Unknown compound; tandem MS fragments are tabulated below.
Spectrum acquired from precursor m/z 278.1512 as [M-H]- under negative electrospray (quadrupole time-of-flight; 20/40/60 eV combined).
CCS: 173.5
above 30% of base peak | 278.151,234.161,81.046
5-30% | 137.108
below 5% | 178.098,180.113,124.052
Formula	C14H21N3O3
Smiles	Cc1c(C(=O)N2CCC(C(=O)O)C2)cnn1C(C)(C)C
